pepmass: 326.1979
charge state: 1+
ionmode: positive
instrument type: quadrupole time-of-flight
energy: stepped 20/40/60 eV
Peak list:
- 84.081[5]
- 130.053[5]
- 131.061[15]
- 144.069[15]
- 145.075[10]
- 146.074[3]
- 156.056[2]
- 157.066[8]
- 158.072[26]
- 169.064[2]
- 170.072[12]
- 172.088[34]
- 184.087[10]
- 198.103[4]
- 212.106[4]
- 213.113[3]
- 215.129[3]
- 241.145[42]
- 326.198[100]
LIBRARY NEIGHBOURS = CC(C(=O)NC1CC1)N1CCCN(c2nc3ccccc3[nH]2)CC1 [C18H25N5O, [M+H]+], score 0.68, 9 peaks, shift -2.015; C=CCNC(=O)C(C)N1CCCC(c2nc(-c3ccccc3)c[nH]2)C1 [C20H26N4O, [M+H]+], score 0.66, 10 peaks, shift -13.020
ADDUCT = [M+H]+
CANDIDATE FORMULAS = C18H23N5O (+1.1 ppm), C18H31NS2 (+2.6 ppm), C17H27NO5 (+5.2 ppm); 22 CHNOPSFCl formulas within 10 ppm
FORMULA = C18H23N5O
RDBE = 10
SMILES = CC(C(=O)NC1CC1)N1CCN(c2ccnc3ccncc23)CC1
